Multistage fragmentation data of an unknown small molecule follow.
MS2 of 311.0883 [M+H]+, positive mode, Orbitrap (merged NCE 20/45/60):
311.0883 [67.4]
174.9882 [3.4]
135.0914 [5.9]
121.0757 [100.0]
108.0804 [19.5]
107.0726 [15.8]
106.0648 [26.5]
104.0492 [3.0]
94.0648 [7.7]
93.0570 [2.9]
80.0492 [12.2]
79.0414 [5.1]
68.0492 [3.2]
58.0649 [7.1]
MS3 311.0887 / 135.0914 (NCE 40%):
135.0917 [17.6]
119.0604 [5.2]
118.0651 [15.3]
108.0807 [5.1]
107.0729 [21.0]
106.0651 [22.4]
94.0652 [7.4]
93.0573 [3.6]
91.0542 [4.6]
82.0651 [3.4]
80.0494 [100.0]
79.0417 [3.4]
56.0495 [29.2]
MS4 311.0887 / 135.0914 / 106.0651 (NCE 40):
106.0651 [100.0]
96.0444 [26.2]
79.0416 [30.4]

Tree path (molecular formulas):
C14H19N2O2S2+, minus C6H8O2S2 gives C8H11N2+, minus CH3N gives C7H8N+
1. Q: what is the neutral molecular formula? C14H18N2O2S2
2. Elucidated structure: Cc1cc(S(=O)(=O)N(C)C(C)c2cccnc2)sc1C
